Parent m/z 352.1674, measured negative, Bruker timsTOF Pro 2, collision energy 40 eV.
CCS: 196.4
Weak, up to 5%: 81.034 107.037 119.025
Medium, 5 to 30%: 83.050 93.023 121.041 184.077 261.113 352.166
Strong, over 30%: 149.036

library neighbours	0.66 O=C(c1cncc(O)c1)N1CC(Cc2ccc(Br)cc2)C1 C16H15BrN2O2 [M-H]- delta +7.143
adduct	[M-H]-
neutral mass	353.1739
formula	C20H23N3O3
fragments	261.113 C13H15N3O3-; 184.077 C12H10NO-; 149.036 C7H5N2O2-; 121.041 C6H5N2O-; 119.025 C6H3N2O-; 93.023 C5H3NO-; 83.050 C5H7O-; 81.034 C5H5O-
rdbe	11
groups	amide, lactam, benzene ring, pyridine
smiles	CN1C(=O)CCCC1C(=O)NCc1ccnc(OCc2ccccc2)c1
